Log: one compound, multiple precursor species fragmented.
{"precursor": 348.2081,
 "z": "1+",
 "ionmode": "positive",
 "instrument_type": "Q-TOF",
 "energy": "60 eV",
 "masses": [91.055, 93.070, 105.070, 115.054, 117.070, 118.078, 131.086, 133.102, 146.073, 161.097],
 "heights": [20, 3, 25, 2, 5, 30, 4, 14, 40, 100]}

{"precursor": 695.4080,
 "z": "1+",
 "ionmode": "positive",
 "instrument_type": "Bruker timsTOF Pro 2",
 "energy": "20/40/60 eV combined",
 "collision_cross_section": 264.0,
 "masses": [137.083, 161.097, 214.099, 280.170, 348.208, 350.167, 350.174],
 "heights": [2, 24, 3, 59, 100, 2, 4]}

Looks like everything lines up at 347.2008 from 348.2081 as [M+H]+; 347.2004 from 695.4080 as [2M+H]+ neutral.
Question: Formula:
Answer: C22H25N3O
Question: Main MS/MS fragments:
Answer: from the [M+H]+ precursor, 161.097 C11H13O+, 133.102 C10H13+, 118.078 C9H10+, 105.070 C8H9+, 91.055 C7H7+
Question: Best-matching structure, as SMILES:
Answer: CC(C)(C)c1ccc(C(=O)NCc2ccc(Cn3ccnc3)cc2)cc1
